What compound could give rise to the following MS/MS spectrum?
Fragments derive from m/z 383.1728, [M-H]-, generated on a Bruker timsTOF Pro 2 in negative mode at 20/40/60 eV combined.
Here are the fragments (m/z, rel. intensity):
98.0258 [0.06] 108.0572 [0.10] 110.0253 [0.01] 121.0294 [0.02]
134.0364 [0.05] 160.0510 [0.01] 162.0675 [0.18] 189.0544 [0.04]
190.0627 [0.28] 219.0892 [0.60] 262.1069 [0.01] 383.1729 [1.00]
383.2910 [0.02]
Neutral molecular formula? C20H24N4O4
Output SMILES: N1(CCc2ccc(OC)c(OC)c2)CC(C(=O)Nc2ccc(N)nc2)CC1=O
What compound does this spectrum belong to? N-(6-aminopyridin-3-yl)-1-[2-(3,4-dimethoxyphenyl)ethyl]-5-oxopyrrolidine-3-carboxamide
